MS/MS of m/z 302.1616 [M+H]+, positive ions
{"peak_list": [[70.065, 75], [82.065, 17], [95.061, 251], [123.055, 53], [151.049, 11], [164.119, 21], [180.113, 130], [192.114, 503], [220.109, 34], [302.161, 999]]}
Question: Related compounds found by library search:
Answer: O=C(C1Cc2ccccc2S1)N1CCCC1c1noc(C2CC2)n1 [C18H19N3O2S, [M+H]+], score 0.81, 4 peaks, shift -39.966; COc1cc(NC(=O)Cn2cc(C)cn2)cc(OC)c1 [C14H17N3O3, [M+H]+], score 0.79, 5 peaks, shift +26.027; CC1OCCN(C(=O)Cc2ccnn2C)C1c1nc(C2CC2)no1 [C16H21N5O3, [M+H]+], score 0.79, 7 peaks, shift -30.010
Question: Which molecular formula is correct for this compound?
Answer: C15H19N5O2
Question: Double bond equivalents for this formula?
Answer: 9
Question: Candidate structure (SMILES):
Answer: Cc1cnn(CC(=O)N2CCCC2c2noc(C3CC3)n2)c1
Question: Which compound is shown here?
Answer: 1-[2-(5-cyclopropyl-1,2,4-oxadiazol-3-yl)pyrrolidin-1-yl]-2-(4-methyl-1H-pyrazol-1-yl)ethan-1-one
Question: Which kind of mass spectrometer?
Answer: Bruker timsTOF Pro 2
Question: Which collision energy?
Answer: 20 eV
Question: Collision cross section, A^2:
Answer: 172.3
